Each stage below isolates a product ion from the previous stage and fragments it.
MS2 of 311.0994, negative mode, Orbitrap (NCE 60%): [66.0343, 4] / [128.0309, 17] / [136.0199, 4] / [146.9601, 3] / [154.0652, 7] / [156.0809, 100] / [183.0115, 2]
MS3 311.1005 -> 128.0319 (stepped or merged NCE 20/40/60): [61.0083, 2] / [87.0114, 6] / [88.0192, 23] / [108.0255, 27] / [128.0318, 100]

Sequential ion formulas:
C18H13F2N2O- -(C12H9NO)-> C6H4F2N-
ADDUCT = [M-H]-
FORMULA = C18H14F2N2O
SMILES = O=C(Nc1cc(F)ccc1F)C(c1ccccc1)n1cccc1
